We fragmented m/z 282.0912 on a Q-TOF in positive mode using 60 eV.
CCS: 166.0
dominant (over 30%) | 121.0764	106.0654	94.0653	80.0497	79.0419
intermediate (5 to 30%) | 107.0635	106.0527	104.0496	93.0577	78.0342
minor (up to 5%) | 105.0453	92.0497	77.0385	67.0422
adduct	[M+H]+
formula	C12H15N3O3S
groups	sulfonamide, pyridine
smiles	Cc1noc(C)c1S(=O)(=O)NC(C)c1ccncc1
